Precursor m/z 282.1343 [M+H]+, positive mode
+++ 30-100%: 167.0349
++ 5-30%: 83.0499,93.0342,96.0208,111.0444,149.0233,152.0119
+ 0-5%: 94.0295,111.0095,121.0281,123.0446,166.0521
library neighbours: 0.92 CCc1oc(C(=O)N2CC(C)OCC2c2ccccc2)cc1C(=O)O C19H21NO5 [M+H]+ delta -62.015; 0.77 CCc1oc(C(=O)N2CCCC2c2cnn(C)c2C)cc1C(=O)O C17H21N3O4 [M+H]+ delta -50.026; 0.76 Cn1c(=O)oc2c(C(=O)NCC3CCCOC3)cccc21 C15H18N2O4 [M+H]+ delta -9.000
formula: C14H19NO5
fragments: 167.0349 C8H7O4+; 111.0444 C6H7O2+; 93.0342 C6H5O+
smiles: CCc1oc(C(=O)N2CCOCCC2C)cc1C(=O)O
instrument: Bruker timsTOF Pro 2
collision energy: 60 eV
ccs: 165.8
